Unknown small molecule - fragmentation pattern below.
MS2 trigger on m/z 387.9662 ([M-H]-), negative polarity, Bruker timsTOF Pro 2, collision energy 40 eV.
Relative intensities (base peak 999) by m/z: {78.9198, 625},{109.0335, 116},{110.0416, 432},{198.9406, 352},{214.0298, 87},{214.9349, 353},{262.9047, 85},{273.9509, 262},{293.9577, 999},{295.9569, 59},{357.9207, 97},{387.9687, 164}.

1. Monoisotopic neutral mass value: 388.9733
2. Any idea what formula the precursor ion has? C14H12BrFNO4S-
3. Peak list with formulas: 357.9207 C12H6BrFNO4S-; 262.9047 C7H4BrO4S-; 198.9406 C7H4BrO2-; 110.0416 C6H5FN-; 78.9198 Br-
4. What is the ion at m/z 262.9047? C7H4BrO4S-
5. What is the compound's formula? C14H13BrFNO4S
6. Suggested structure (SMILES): COc1cc(S(=O)(=O)Nc2ccc(F)cc2)c(OC)cc1Br
7. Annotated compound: 4-bromo-N-(4-fluorophenyl)-2,5-dimethoxybenzene-1-sulfonamide
